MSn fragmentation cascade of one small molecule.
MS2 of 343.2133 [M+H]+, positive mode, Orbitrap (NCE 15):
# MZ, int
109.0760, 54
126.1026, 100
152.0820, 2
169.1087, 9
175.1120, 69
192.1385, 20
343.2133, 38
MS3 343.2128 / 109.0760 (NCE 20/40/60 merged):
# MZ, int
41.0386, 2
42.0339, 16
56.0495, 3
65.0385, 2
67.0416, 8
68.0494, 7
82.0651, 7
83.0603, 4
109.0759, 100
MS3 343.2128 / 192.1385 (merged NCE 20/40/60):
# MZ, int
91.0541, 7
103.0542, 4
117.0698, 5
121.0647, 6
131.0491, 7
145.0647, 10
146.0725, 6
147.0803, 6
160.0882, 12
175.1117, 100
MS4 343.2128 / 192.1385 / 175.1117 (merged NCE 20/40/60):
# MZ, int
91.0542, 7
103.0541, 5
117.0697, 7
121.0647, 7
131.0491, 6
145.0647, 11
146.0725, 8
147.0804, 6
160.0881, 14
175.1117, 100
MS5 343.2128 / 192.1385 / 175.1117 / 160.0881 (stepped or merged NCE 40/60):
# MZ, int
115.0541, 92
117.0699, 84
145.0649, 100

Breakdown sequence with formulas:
C19H27N4O2+, minus C13H18N2O2 gives C6H9N2+
C19H27N4O2+, minus C7H9N3O gives C12H18NO+, minus H3N gives C12H15O+, minus CH3 gives C11H12O+
Formula: C19H26N4O2
Smiles: COc1cccc2c1CCCC(NC(=O)NCCc1cnn(C)c1)C2
